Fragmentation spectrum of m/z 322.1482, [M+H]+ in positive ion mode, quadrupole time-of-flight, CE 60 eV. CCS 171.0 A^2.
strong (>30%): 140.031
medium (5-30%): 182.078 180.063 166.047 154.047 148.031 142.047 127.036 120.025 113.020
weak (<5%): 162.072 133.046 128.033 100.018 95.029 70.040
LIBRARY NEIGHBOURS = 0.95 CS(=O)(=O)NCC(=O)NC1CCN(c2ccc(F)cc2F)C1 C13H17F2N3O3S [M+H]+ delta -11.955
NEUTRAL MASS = 321.1401
CANDIDATE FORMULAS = C15H17F2N5O (+2.5 ppm), C13H22F2N3O2P (-2.6 ppm), C14H27NO3S2 (-7.2 ppm); 30 CHNOPSFCl formulas within 10 ppm
FORMULA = C15H17F2N5O
FRAGMENTS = 182.078 C10H10F2N+, 142.047 C7H6F2N+, 140.031 C7H4F2N+, 120.025 C7H3FN+, 113.020 C6H3F2+
RDBE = 9
SMILES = O=C(CCn1cncn1)NC1CCN(c2ccc(F)cc2F)C1
